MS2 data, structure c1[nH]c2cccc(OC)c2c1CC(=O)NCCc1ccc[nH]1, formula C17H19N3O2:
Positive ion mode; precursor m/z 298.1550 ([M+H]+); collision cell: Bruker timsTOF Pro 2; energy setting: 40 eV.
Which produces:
strong (>30%): 94.065 130.065 160.076
medium (5-30%): 132.081
weak (<5%): 147.055
CCS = 167.3
